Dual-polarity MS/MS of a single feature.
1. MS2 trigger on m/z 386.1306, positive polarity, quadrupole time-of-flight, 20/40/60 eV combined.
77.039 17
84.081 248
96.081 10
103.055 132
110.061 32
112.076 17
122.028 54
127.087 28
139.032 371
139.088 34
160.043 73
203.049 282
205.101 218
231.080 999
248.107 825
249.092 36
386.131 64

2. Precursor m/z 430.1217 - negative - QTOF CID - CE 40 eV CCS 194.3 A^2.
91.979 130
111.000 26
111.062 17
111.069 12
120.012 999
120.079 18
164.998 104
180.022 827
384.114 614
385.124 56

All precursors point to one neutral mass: 385.1233 from 386.1306 as [M+H]+, 385.1235 from 430.1217 as [M+HCOO]-.
Formula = C17H24ClN3O3S
Fragments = from the [M+HCOO]- precursor, 385.124 C17H24ClN3O3S-, 384.114 C17H23ClN3O3S-, 180.022 C9H7ClNO-, 120.012 C3H6NO2S-, 91.979 CH2NO2S-
Smiles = CC(NC(=O)N1CCC(N2CCCS2(=O)=O)CC1)c1ccc(Cl)cc1
